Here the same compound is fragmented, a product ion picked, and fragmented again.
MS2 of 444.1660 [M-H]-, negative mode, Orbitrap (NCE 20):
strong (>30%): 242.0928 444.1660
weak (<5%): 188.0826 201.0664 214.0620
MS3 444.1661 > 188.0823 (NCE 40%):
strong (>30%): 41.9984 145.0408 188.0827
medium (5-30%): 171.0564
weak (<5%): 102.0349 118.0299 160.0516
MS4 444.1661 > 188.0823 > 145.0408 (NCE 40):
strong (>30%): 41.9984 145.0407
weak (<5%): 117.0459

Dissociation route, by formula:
C24H22N5O4- -(C14H12N2O3)-> C10H10N3O- -(C2H5N)-> C8H5N2O-
Q: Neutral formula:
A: C24H23N5O4
Q: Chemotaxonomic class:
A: Diazanaphthalenes / Benzodiazines
Q: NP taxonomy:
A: Alkaloids; Anthranilic acid alkaloids; Quinazoline alkaloids
Q: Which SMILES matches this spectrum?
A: C12NC(C)C(=O)N1c1ccccc1C2(O)CC1C(=O)NC(C)c2nc3ccccc3c(=O)n21
Q: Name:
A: Fumiquinazoline a
